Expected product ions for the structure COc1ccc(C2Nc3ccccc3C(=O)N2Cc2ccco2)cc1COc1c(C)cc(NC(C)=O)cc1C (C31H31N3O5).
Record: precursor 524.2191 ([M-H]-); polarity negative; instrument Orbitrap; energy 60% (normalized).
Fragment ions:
S [30-100%]: [162.0555]
M [5-30%]: [177.0788]
W [0-5%]: [145.0403]
